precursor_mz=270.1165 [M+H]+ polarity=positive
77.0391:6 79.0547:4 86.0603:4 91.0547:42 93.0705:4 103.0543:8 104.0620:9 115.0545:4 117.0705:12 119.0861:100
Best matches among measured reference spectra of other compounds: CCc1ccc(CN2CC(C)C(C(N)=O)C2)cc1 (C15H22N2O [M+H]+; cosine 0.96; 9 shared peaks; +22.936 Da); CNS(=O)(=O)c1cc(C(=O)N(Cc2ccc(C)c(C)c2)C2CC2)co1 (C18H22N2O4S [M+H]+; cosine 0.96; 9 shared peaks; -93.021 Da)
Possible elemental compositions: C13H19NO3S (+2.4 ppm), C11H21F2NS2 (+3.3 ppm), C9H19NO8 (-6.8 ppm); 15 CHNOPSFCl formulas within 10 ppm
What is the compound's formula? C13H19NO3S
Which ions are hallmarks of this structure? 77.0391 = phenyl
Best-matching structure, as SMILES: C1CN(S(=O)(=O)c2c(C)cc(C)cc2C)CCO1
MS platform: Bruker timsTOF Pro 2
Collision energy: 40 eV
Collision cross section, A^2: 154.7
